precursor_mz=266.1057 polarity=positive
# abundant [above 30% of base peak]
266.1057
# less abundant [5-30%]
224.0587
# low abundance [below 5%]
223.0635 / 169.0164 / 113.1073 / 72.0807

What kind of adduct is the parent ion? [M+H]+
Based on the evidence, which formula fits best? C13H16ClN3O
Fragment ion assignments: 224.0587 C10H11ClN3O+, 113.1073 C6H13N2+
Substructures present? secondary amine, benzene ring, aryl chloride
Which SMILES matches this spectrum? CC1CCN(c2nc3cc(Cl)ccc3o2)CCN1
Instrument: Orbitrap ID-X
Collision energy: 20% (normalized)
